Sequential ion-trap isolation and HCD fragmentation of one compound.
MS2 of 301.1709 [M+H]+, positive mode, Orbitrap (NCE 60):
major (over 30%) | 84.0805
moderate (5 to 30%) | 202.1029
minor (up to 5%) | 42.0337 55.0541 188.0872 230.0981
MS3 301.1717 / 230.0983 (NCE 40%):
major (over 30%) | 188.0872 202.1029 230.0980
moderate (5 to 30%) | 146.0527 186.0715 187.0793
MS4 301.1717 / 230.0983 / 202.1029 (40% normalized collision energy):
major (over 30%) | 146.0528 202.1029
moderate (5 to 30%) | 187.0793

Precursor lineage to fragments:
C18H22FN2O+, minus C4H9N gives C14H13FNO+, minus CO gives C13H13FN+
- Deduce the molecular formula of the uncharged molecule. C18H21FN2O
- Candidate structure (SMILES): n1(-c2ccc(F)cc2)c(C)cc(C(=O)CN2CCCC2)c1C
